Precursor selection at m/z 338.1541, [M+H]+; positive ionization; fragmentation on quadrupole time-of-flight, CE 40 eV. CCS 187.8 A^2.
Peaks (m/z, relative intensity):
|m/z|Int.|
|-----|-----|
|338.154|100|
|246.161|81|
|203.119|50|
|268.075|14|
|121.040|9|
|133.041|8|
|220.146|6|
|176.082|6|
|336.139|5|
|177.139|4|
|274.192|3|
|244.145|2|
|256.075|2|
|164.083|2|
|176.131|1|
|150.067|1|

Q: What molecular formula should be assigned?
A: C16H23N3O3S
Q: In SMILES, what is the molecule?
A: O=C(NC1CCS(=O)(=O)C1)c1ccc(N2CCCCCC2)nc1
